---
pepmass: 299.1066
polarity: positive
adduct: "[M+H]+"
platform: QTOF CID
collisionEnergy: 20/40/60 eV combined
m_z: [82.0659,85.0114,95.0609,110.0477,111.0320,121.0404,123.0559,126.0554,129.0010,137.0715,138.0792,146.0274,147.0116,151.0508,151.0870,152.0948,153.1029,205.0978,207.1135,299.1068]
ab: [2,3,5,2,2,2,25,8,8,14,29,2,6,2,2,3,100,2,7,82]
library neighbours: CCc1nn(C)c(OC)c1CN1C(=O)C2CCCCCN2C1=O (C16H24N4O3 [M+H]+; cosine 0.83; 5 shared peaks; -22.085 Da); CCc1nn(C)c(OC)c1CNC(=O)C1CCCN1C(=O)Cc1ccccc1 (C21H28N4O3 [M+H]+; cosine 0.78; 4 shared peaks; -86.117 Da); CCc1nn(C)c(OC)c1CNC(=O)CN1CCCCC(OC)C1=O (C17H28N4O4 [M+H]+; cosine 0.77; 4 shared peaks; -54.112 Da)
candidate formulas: C13H24ClFS2 (+0.4 ppm), C13H18N2O4S (+2.0 ppm), C10H16F6O3 (-3.5 ppm), C11H23O5PS (-3.5 ppm); 43 CHNOPSFCl formulas within 10 ppm
formula: C13H18N2O4S
rdbe: 6
smiles: C1C(C(=O)N(CC)c2ccc(OC)nc2)CCS1(=O)=O
